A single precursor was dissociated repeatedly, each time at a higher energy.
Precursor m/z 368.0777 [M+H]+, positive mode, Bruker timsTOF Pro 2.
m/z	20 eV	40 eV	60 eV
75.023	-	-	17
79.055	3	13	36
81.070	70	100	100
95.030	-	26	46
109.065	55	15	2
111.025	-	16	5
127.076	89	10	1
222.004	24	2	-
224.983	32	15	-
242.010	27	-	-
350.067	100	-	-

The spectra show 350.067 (C14H15F3NO4S+) as the strongest signal at low energy, with 81.070 (C6H9+) taking its place at high energy.
- Fragment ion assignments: 350.067 C14H15F3NO4S+, 242.010 C7H7F3NO3S+, 224.983 C7H4F3O3S+, 222.004 C7H6F2NO3S+, 127.076 C7H11O2+, 109.065 C7H9O+, 81.070 C6H9+, 75.023 C6H3+
- Which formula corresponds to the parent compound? C14H16F3NO5S
- What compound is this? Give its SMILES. O=C(O)C1CCC(NS(=O)(=O)c2ccccc2OC(F)(F)F)CC1
- Substance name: 4-[2-(trifluoromethoxy)benzenesulfonamido]cyclohexane-1-carboxylic acid
